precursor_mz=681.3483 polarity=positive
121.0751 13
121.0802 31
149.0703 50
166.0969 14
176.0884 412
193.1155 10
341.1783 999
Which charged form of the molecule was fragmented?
[2M+H]+
Neutral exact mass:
340.1699
Elemental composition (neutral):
C19H21FN4O
Elucidated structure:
Cn1cc(CCNC(=O)C2CCc3cn[nH]c3C2)c2ccc(F)cc21
Proposed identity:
N-[2-(6-fluoro-1-methyl-1H-indol-3-yl)ethyl]-4,5,6,7-tetrahydro-1H-indazole-6-carboxamide
Instrument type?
Bruker timsTOF Pro 2
Collision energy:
stepped 20/40/60 eV
Collision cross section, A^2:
247.7
